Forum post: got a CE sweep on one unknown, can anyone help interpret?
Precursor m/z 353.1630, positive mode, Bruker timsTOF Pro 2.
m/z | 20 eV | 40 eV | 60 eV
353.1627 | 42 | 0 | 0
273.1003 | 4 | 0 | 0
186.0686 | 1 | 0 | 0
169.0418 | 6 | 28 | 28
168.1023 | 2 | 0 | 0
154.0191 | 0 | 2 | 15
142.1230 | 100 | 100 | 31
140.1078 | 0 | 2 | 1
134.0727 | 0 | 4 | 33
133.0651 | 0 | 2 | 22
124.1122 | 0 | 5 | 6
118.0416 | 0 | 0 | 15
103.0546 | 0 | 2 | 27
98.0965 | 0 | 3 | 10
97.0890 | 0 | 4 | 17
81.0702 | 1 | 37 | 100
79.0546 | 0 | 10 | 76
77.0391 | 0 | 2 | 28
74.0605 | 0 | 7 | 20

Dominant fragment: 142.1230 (C8H16NO+) at low energy, 81.0702 (C6H9+) at high energy.
1. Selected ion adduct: [M+H]+
2. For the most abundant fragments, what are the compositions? 169.0418 C9H10ClO+, 154.0191 C8H7ClO+, 142.1230 C8H16NO+, 133.0651 C9H9O+, 103.0546 C8H7+, 97.0890 C6H11N+, 81.0702 C6H9+, 79.0546 C6H7+
3. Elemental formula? C18H25ClN2O3
4. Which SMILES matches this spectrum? COc1ccc(CCNC(=O)N2CCOC3(CCCC3)C2)c(Cl)c1
5. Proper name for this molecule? N-[2-(2-chloro-4-methoxyphenyl)ethyl]-6-oxa-9-azaspiro[4.5]decane-9-carboxamide
